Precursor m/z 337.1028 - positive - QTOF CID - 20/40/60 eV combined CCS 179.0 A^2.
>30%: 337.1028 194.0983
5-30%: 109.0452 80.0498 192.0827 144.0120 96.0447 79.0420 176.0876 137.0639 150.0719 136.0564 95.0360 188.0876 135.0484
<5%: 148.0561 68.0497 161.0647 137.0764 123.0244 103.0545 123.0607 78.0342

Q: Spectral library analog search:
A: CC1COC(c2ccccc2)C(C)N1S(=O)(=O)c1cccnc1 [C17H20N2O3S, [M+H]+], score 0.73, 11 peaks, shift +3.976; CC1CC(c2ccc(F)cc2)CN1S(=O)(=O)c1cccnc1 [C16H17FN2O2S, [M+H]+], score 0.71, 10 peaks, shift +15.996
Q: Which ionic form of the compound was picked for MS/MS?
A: [M+H]+
Q: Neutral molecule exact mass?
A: 336.0944
Q: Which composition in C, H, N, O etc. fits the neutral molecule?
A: C16H17FN2O3S
Q: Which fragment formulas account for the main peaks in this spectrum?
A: 194.0983 C11H13FNO+, 192.0827 C11H11FNO+, 109.0452 C7H6F+, 96.0447 C5H6NO+, 80.0498 C5H6N+
Q: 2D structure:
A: CC1CN(S(=O)(=O)c2cccnc2)CC(c2ccc(F)cc2)O1
Q: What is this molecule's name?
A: 2-(4-fluorophenyl)-6-methyl-4-(pyridine-3-sulfonyl)morpholine
